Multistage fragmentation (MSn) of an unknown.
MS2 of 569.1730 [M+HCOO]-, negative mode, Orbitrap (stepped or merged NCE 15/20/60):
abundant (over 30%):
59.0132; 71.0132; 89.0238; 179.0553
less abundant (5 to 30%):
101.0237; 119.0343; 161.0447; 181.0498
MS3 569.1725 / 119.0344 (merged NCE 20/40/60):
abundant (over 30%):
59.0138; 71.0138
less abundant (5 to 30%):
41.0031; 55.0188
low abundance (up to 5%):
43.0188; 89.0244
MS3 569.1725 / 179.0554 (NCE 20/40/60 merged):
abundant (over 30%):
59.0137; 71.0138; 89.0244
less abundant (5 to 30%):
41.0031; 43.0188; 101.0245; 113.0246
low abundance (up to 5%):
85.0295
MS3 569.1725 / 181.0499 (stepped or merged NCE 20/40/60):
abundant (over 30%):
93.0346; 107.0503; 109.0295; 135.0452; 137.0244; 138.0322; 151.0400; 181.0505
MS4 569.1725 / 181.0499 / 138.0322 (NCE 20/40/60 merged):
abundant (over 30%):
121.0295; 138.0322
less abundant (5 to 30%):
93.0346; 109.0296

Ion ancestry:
C22H33O17-, minus C18H26O13 gives C4H7O4-
C22H33O17-, minus C16H22O11 gives C6H11O6-
C22H33O17-, minus C13H24O13 gives C9H9O4-, minus C2H3O gives C7H6O3-
Q: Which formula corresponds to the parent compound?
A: C21H32O15
Q: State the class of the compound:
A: Organic oxygen compounds > Organooxygen compounds
Q: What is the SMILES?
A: OCC1OC(OCC2OC(OC3OC=CC4C(O)C5OC5(CO)C34)C(O)C(O)C2O)C(O)C(O)C1O
Q: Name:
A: Rehmannioside A
Q: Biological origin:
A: Rehmannia glutinosa
